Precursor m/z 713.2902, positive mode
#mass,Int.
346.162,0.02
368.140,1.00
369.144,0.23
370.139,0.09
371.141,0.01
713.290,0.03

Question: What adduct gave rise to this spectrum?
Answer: [2M+Na]+
Question: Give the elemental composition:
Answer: C18H23N3O2S
Question: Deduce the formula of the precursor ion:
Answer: C36H46N6NaO4S2+
Question: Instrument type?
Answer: Bruker timsTOF Pro 2
Question: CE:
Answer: 20 eV
Question: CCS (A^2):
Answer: 262.9
